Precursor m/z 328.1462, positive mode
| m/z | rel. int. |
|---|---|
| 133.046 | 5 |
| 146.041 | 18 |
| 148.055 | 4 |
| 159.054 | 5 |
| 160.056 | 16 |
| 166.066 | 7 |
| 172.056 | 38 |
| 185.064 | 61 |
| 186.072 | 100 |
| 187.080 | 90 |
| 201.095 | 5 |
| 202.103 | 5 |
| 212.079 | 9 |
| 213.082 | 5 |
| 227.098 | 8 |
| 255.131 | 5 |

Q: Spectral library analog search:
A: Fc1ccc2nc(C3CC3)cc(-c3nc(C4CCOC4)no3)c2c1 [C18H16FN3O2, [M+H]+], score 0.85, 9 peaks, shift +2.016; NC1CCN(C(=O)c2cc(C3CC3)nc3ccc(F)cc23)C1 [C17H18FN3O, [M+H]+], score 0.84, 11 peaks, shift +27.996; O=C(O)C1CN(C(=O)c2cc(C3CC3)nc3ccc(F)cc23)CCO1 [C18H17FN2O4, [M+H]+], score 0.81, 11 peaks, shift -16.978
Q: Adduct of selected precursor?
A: [M+H]+
Q: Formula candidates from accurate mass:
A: C19H22NO2P (+0.3 ppm), C18H18FN3O2 (+1.9 ppm), C11H23FN3O5P (+9.1 ppm), C15H19F6N (-9.9 ppm); 42 CHNOPSFCl formulas within 10 ppm
Q: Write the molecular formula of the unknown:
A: C18H18FN3O2
Q: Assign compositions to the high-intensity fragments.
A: 227.098 C14H12FN2+, 187.080 C12H10FN+, 186.072 C12H9FN+, 185.064 C12H8FN+, 172.056 C11H7FN+, 166.066 C12H8N+, 160.056 C10H7FN+, 146.041 C9H5FN+
Q: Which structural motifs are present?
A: amide; benzene ring; pyridine; pyrrolidine; aryl fluoride
Q: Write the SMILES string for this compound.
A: NC(=O)C1CCCN1C(=O)c1cc(C2CC2)nc2ccc(F)cc12
Q: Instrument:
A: Bruker timsTOF Pro 2
Q: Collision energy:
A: 60 eV
Q: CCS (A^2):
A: 177.3
